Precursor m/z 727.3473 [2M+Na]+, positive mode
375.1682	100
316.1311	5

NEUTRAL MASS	352.1787
FORMULA	C21H24N2O3
RDBE	11
GROUPS	amide, methoxy, benzene ring
SMILES	c1cc(OC)ccc1C(CC(=O)Nc1ccc2c(c1)CCC2)NC(C)=O
INSTRUMENT	Bruker timsTOF Pro 2
COLLISION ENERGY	60 eV
CCS	281.7
